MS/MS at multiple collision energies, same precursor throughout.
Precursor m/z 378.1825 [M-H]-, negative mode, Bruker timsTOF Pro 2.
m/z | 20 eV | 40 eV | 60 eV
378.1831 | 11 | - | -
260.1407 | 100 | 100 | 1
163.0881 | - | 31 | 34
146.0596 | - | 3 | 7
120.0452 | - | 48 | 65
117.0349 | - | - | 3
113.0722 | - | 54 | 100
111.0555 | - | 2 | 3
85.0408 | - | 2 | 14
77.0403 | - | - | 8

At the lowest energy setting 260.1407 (C14H18N3O2-) is the base peak; at the highest, 113.0722 (C5H9N2O-) is.
- Annotated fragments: 260.1407 C14H18N3O2-; 163.0881 C9H11N2O-; 120.0452 C7H6NO-; 113.0722 C5H9N2O-; 85.0408 C3H5N2O-
- Provide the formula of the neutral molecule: C22H25N3O3
- Give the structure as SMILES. O=C(NCCNC(=O)C1CCCN1C(=O)Cc1ccccc1)c1ccccc1
